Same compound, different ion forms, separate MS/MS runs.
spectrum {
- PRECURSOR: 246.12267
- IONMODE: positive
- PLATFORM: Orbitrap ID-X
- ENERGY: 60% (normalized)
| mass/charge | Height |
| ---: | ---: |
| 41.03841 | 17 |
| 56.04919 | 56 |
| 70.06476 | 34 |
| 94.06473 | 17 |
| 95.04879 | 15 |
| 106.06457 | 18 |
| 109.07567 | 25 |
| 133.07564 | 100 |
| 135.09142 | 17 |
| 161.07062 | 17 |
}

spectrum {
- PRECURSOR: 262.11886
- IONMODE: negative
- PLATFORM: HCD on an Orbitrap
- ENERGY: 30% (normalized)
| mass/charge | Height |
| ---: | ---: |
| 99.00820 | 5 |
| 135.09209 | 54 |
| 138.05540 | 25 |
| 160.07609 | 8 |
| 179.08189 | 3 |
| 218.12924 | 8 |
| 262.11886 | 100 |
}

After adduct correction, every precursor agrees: 263.1260 from 246.12267 as [M+H-H2O]+; 263.1261 from 262.11886 as [M-H]-.
{"formula": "C13H17N3O3", "fragments": "from the [M-H]- precursor, 218.12924 C12H16N3O-; 179.08189 C9H11N2O2-; 138.05540 C7H8NO2-; 135.09209 C8H11N2-; 99.00820 C4H3O3-", "smiles": "Cc1c(C2C(C(=O)O)CC(=O)N2C2CC2)cnn1C"}
